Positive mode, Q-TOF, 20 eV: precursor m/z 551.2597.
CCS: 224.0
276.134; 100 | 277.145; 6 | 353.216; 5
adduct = [2M+H]+
formula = C14H17N3O3
